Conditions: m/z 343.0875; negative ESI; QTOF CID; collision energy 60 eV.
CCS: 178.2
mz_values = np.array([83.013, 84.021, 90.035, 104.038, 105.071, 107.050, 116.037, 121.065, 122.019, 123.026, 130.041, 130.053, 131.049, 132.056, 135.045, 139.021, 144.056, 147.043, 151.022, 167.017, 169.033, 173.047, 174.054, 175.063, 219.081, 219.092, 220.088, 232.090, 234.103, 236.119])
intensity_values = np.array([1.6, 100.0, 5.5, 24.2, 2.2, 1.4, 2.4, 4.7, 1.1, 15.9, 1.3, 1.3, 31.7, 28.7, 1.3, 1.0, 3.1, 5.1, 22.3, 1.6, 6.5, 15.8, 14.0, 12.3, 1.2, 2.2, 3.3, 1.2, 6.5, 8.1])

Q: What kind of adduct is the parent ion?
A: [M-H]-
Q: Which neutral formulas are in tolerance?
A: C16H16N4O3S (+1.4 ppm), C14H23Cl2FO4 (-2.8 ppm), C10H19Cl2FN6O2 (+5.0 ppm), C13H12N8O4 (-9.8 ppm); 94 CHNOPSFCl formulas within 10 ppm
Q: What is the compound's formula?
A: C16H16N4O3S
Q: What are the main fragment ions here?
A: 151.022 C8H7OS-, 132.056 C7H6N3-, 84.021 C2H2N3O-
Q: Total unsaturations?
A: 11
Q: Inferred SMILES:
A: Cc1ccc(C)c(S(=O)(=O)Nc2cccc(-n3cn[nH]c3=O)c2)c1
